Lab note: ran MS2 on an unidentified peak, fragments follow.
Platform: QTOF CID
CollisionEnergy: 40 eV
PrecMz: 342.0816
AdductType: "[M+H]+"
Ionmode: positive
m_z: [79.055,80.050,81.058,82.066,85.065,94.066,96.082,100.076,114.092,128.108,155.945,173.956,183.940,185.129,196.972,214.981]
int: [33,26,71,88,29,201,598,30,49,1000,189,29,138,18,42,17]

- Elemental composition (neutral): C14H20BrN3O2
- Molecular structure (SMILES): COC1CC(CN(C)C(=O)c2ncccc2Br)N(C)C1
